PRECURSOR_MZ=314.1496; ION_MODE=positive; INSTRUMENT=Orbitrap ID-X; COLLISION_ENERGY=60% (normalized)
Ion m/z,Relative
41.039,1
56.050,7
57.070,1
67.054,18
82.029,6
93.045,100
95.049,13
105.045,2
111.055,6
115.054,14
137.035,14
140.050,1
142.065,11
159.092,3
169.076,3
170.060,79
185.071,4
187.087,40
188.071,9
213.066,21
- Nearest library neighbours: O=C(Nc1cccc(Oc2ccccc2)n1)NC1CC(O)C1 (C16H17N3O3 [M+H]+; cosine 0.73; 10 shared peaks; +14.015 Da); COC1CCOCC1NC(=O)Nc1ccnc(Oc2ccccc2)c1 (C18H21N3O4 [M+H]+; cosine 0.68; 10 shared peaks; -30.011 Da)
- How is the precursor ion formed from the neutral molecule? [M+H]+
- Formula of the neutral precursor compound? C17H19N3O3
- Functional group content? alcohol, urea, benzene ring, pyridine
- Name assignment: 1-(6-phenoxypyridin-2-yl)-3-{[(1r,3r)-3-hydroxycyclobutyl]methyl}urea
- Which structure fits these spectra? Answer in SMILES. O=C(NCC1CC(O)C1)Nc1cccc(Oc2ccccc2)n1
